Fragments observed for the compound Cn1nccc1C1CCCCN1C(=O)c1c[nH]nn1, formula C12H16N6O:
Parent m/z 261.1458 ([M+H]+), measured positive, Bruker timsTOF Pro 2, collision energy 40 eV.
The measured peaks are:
(83.0617,85) [C4H7N2+] (84.0820,88) [C5H10N+] (94.0660,32) [C6H8N+] (95.0609,81) [C5H7N2+] (96.0199,100) [C3H2N3O+] (121.0777,40) [C7H9N2+] (149.1068,33) [C9H13N2+] (179.0929,23) [C8H11N4O+]
CCS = 161.1
